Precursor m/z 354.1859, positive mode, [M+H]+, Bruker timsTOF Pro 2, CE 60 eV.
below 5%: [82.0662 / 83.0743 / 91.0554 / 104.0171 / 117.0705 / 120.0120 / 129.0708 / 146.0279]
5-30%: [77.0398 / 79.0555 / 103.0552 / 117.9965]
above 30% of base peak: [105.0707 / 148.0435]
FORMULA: C17H27N3O3S
SMILES: CCN(C)Cc1cccc(CNC(=O)CN2CCS(=O)(=O)CC2)c1
